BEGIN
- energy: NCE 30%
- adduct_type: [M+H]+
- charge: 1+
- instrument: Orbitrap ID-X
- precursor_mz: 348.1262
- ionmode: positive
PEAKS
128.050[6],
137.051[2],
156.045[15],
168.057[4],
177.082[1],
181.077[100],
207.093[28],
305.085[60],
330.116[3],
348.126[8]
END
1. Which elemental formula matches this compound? C18H19ClFN3O
2. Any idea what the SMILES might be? c1(F)cnc(C(=O)N2CCN(c3cc(Cl)ccc3C)CC2)cc1C
